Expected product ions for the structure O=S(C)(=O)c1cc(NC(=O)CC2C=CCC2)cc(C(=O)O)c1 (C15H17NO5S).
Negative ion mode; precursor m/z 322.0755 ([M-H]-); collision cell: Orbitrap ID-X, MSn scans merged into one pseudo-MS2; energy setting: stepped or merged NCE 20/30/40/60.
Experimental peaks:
322.076 55 C15H16NO5S-
278.085 479 C14H16NO3S-
215.095 29 C13H13NO2-
210.023 61 C9H8NO3S-
199.100 230 C13H13NO-
198.092 344 C13H12NO-
170.028 999 C7H8NO2S-
155.005 446 C6H5NO2S-
131.038 66 C8H5NO-
107.038 42 C6H5NO-
106.066 67 C7H8N-
91.043 564 C6H5N-
91.019 76 C6H3O-
90.035 105 C6H4N-
89.027 160 C6H3N-
88.019 91 C6H2N-
78.986 487 CH3O2S-
63.962 599 O2S-
63.011 23 C4HN-
41.998 70 CNO-
